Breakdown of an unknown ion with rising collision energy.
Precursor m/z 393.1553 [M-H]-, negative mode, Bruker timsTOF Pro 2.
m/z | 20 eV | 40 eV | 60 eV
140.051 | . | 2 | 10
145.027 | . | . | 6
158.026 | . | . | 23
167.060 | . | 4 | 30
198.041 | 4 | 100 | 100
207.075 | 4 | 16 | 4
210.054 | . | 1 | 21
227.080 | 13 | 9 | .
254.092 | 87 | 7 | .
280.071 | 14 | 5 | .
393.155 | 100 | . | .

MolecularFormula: C19H21F3N4O2. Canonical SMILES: CCc1c(NC(=O)NCC23CC(CO2)C3)cnn1-c1cccc(C(F)(F)F)c1.
